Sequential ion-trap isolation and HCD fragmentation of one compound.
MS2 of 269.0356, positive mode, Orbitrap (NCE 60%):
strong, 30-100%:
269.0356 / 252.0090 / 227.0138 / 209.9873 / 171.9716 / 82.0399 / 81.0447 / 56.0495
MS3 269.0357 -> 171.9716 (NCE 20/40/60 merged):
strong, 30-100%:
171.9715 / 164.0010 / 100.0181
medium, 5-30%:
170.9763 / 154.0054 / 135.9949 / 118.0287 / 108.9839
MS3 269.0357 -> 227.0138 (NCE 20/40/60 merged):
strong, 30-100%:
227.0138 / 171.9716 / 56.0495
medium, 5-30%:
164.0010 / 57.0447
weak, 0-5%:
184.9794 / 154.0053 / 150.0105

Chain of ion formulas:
C11H11Cl2N4+ -(CH2N2)-> C10H9Cl2N2+
ADDUCT: [M+H]+
FORMULA: C11H10Cl2N4
SMILES: n1c(NC)cc(-c2cccc(Cl)c2Cl)nc1N
